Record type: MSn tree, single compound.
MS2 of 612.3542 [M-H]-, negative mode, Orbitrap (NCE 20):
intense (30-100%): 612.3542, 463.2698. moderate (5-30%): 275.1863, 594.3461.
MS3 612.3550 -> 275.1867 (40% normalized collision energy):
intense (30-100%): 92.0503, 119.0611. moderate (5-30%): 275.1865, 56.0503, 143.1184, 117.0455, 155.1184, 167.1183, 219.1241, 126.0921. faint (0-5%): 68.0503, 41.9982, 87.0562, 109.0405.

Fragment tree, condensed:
C36H46N5O4- -(C21H23NO3)-> C15H23N4O-
Formula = C36H47N5O4
Class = Carboxylic acids and derivatives / Amino acids, peptides, and analogues
Smiles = CC(C)(C)NC(=O)C1CN(Cc2cccnc2)CCN1CC(O)CC(Cc1ccccc1)C(=O)NC1c2ccccc2CC1O
Name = indinavir
